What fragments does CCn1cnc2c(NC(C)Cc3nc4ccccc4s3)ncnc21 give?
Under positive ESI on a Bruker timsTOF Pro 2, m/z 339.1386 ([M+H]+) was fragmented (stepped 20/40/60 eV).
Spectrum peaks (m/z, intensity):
[176.054  100, 164.094  57, 190.109  24, 136.063  13, 162.078  11, 148.022  9, 109.011  8, 135.067  5, 339.139  4, 119.036  4, 136.022  2]
